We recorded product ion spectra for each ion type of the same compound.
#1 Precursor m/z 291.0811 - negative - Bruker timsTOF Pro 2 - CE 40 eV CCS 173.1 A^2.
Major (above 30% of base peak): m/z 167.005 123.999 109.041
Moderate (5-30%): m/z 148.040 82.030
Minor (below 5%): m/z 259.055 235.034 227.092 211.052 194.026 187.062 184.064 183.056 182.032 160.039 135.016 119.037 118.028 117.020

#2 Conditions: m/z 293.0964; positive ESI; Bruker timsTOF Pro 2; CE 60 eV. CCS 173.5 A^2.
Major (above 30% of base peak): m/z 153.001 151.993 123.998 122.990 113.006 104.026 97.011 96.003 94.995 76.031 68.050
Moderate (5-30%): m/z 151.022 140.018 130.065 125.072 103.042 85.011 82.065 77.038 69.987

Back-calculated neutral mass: 292.0884 from 291.0811 as [M-H]-; 292.0891 from 293.0964 as [M+H]+.
Write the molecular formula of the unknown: C14H16N2O3S
Assign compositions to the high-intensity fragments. from the [M-H]- precursor, 167.005 C7H5NO2S-; 123.999 C6H4OS-; 109.041 C5H5N2O-; 82.030 C4H4NO-
Candidate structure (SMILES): Cc1noc(C)c1CNC(=O)c1ccc(S(C)=O)cc1
